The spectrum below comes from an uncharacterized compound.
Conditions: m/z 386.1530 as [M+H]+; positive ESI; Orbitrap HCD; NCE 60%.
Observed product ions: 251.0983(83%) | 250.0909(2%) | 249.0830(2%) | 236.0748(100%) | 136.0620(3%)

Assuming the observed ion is [M+H]+, M is 386.1530 - 1.0073 = 385.1457 Da.
How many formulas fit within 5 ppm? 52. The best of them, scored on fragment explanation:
C18H17F2N7O -1.4 ppm, 100%
C21H16FN7 +1.6 ppm, 100%
C13H23N9OS2 -2.5 ppm, 100%
Equal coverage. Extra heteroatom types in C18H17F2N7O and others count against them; C21H16FN7 stands (+1.6 ppm, RDBE 17).
Consistent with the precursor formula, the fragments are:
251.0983 C16H12FN2+, loss of C5H5N5
236.0748 C15H9FN2+, loss of C6H8N5
Substructure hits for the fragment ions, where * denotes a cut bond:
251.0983 *C(C)c1cc2ccc(F)cc2nc1-c1ccccn1
236.0748 *C(*)c1cc2ccc(F)cc2nc1-c1ccccn1
Output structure CC(Nc1ncnc2nc[nH]c12)c1cc2ccc(F)cc2nc1-c1ccccn1, formula C21H16FN7.
